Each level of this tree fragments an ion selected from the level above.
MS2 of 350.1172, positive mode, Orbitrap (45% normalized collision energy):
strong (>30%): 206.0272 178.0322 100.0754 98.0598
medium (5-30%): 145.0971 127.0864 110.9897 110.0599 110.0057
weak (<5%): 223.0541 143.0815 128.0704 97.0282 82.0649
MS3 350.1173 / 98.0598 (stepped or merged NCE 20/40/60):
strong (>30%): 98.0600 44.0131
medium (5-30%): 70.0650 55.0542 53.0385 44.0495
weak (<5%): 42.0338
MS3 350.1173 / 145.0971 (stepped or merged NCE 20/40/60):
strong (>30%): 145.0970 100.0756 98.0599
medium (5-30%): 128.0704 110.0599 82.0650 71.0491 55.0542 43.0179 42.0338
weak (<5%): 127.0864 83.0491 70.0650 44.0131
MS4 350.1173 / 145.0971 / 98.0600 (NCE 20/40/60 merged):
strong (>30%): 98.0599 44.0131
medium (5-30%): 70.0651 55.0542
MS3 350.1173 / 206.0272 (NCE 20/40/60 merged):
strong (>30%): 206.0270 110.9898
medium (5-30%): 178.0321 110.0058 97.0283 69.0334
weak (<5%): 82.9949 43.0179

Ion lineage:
C16H20N3O4S+, minus C11H12N2O3S gives C5H8NO+
C16H20N3O4S+, minus C10H7NO2S gives C6H13N2O2+, minus CH5NO gives C5H8NO+
C16H20N3O4S+, minus C6H12N2O2 gives C10H8NO2S+
Adduct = [M+H]+
Formula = C16H19N3O4S
Smiles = Cc1oc(-c2cccs2)nc1CC(=O)N1CCC(O)(C(N)=O)CC1
